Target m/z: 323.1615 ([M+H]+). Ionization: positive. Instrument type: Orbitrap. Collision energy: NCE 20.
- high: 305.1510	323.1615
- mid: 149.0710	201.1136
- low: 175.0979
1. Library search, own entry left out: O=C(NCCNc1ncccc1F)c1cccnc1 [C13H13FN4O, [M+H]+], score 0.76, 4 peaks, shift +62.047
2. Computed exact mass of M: 322.1542
3. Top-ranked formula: C17H18N6O
4. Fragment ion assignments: 305.1510 C17H17N6+; 201.1136 C11H13N4+; 175.0979 C9H11N4+; 149.0710 C8H9N2O+
5. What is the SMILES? Cc1nc(NCCNC(=O)c2ccccn2)cc(-n2cccc2)n1
